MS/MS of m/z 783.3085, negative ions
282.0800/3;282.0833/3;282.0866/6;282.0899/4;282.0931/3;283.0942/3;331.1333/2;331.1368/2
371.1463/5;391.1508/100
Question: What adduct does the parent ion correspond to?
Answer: [2M-H]-
Question: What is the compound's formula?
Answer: C18H19F3N6O
Question: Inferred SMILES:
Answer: [nH]1nc(CN2CCC(c3nc(-c4ccccc4)no3)(C(F)(F)F)C2)nc1CC
Question: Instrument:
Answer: Bruker timsTOF Pro 2
Question: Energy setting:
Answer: 40 eV
Question: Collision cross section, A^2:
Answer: 262.2
